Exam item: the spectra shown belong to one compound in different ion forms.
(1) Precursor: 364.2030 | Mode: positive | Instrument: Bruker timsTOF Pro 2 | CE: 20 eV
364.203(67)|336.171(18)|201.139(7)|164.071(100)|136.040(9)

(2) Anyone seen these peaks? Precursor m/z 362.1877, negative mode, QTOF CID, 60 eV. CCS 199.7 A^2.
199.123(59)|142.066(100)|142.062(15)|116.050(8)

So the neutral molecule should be 363.1957 from 364.2030 as [M+H]+; 363.1950 from 362.1877 as [M-H]-.
1. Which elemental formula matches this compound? C22H25N3O2
2. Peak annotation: from the [M+H]+ precursor, 336.171 C20H22N3O2+, 201.139 C13H17N2+, 164.071 C9H10NO2+, 136.040 C7H6NO2+
3. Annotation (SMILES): CCOc1nc(C)ccc1C(=O)N1CCC(c2c[nH]c3ccccc23)CC1
